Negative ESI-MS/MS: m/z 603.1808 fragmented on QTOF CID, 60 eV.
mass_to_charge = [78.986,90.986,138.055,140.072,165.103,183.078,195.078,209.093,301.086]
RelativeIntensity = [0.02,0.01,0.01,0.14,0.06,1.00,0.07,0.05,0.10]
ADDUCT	[2M-H]-
NEUTRAL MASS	302.0936
FORMULA	C12H18N2O5S
SMILES	C12CN(C(=O)N3CCS(=O)(=O)CC3)CCC1C2C(=O)O
